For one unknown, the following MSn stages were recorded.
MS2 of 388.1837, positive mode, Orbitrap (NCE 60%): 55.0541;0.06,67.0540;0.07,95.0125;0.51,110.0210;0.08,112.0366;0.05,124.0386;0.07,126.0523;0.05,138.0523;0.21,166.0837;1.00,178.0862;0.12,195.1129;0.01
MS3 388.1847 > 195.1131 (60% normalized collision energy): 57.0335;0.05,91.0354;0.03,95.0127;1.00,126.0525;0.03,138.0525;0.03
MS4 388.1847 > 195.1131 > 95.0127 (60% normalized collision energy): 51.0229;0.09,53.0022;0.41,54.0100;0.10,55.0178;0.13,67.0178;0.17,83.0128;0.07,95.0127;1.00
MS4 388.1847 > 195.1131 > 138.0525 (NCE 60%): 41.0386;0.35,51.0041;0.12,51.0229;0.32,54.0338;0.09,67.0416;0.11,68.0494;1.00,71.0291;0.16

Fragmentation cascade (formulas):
C18H25F3N3O3+ -(C8H10F3NO)-> C10H15N2O2+ -(C5H12N2)-> C5H3O2+
What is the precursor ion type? [M+H]+. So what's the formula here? C18H24F3N3O3. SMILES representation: C1CC(NC(=O)C2CCCN(CC(F)(F)F)C2)CCN1C(=O)c1ccco1.
